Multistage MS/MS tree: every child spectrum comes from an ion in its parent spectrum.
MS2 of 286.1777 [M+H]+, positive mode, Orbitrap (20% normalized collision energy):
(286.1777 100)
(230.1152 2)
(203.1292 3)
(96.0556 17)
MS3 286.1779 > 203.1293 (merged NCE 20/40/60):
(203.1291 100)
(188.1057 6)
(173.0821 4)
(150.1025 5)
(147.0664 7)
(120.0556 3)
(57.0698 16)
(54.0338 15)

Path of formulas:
C14H20N7+ -(C3H5N3)-> C11H15N4+
- Formula: C14H19N7
- Name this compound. 2-tert-butyl-N-[(2-methyl-2H-1,2,3-triazol-4-yl)methyl]pyrazolo[1,5-a]pyrazin-4-amine
- Suggested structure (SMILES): Cn1ncc(CNc2nccn3nc(C(C)(C)C)cc23)n1
